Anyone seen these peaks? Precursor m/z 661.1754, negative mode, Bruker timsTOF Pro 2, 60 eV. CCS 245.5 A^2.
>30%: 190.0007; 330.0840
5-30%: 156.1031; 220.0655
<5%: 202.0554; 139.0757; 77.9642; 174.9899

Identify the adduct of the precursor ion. [2M-H]-
exact_mass_neutral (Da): 331.0912
Annotate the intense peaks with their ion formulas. 330.0840 C14H20NO4S2-, 220.0655 C8H14NO4S-, 202.0554 C8H12NO3S-, 190.0007 C6H8NO2S2-, 156.1031 C8H14NO2-
Formula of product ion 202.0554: C8H12NO3S-
Chemical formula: C14H21NO4S2
Canonical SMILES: Cc1cc(S(=O)(=O)NCC2CCC(C(=O)O)CC2)sc1C
